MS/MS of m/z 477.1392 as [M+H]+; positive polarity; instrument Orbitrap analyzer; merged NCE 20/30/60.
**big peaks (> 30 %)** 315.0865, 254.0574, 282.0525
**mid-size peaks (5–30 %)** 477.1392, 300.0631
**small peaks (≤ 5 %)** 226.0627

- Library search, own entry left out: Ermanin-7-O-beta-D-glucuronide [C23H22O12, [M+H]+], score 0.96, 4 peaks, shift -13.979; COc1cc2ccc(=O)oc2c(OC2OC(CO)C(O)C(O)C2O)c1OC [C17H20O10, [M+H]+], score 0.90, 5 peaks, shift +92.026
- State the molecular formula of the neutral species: C23H24O11
- Annotate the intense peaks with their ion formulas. 315.0865 C17H15O6+, 300.0631 C16H12O6+, 282.0525 C16H10O5+, 254.0574 C15H10O4+
- Molecule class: Phenylpropanoids and polyketides > Flavonoids > Flavonoid glycosides
- Metabolite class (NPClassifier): Shikimates and Phenylpropanoids; Flavonoids; Flavones
- Output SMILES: COc1cc2oc(-c3ccc(OC4OC(CO)C(O)C(O)C4O)cc3)cc(=O)c2c(O)c1OC
- Compound: Cirsimarin
- Which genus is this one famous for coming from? Cirsium
